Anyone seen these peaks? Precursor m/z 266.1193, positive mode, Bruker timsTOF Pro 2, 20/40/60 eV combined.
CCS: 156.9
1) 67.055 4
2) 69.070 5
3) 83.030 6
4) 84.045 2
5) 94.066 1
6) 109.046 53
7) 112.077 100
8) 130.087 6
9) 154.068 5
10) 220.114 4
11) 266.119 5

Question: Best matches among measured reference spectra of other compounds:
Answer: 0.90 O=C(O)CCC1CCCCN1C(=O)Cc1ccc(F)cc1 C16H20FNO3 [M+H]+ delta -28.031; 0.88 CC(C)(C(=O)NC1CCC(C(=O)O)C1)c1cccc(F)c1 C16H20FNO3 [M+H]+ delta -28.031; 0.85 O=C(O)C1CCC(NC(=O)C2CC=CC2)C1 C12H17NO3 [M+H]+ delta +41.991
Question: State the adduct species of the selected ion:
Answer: [M+H]+
Question: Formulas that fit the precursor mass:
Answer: C14H16FNO3 (+2.3 ppm), C11H21Cl2N3 (+2.9 ppm), C9H20ClN5S (-2.9 ppm); 17 CHNOPSFCl formulas within 10 ppm
Question: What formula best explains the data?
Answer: C14H16FNO3
Question: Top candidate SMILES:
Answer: O=C(Cc1ccccc1F)NC1CCC(C(=O)O)C1
Question: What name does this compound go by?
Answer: 3-[2-(2-fluorophenyl)acetamido]cyclopentane-1-carboxylic acid
